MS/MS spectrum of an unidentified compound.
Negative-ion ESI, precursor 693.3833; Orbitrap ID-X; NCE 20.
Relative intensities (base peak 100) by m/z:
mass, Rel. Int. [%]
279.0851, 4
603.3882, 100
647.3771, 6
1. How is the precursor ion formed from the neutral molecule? [M+HCOO]-
2. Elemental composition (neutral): C36H56O10
3. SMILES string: CC1CCC2(C(=O)O)CCC3(C(=O)O)C(=CCC4C5(C)CCC(OC6OC(CO)C(O)C(O)C6O)C(C)(C)C5CCC43C)C2C1C
4. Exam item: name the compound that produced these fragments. Quinovic acid 3-O-beta-D-glucoside
